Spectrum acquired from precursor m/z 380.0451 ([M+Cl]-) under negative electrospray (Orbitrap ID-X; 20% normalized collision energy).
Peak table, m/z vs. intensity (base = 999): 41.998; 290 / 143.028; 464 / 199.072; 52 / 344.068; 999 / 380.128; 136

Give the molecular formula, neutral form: C14H14F3N3O2S. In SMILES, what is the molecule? CCCSc1nnc(CNC(=O)c2cccc(C(F)(F)F)c2)o1.
